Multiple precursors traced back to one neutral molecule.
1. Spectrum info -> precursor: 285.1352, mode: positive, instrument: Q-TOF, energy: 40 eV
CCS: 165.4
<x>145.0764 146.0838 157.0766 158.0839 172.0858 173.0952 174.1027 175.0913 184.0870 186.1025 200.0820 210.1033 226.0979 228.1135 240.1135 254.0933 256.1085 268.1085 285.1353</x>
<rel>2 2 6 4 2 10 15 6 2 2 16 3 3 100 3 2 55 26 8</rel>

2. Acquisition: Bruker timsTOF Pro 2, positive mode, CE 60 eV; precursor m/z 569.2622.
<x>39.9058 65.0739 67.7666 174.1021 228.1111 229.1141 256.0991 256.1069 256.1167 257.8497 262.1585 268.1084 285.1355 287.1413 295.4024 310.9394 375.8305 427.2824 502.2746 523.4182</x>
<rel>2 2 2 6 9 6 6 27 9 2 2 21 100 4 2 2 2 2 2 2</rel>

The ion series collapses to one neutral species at 284.1279 from 285.1352 as [M+H]+, 284.1275 from 569.2622 as [2M+H]+.
Q: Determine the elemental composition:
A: C15H16N4O2
Q: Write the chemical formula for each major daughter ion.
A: from the [M+H]+ precursor, 268.1085 C15H14N3O2+; 256.1085 C14H14N3O2+; 228.1135 C13H14N3O+; 200.0820 C11H10N3O+; 174.1027 C10H12N3+
Q: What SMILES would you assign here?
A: Cn1ccnc1-c1cccc(NC(=O)C2CNC(=O)C2)c1
